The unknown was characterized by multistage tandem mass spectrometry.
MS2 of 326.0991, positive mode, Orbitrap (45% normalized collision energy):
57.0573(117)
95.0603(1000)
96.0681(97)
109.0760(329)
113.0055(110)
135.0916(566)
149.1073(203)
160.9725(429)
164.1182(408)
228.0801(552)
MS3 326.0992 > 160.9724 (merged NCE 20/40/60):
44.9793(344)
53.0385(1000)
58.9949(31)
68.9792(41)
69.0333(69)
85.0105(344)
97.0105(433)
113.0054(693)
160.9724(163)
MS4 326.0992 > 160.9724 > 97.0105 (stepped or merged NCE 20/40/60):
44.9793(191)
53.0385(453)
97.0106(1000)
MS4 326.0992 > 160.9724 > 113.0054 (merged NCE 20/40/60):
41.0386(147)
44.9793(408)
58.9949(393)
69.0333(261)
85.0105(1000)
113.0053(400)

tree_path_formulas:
C14H20N3O2S2+ -(C9H15N3)-> C5H5O2S2+ -(O2S)-> C5H5S+
C14H20N3O2S2+ -(C9H15N3)-> C5H5O2S2+ -(OS)-> C5H5OS+
Which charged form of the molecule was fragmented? [M+H]+. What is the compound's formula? C14H19N3O2S2. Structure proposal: Cc1ccc(S(=O)(=O)N2CCCC(c3ccn(C)n3)C2)s1.
